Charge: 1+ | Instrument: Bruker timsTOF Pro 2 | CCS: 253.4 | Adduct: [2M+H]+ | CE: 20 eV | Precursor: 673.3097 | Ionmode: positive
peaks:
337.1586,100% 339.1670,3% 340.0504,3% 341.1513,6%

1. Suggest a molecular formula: C17H24N2O3S
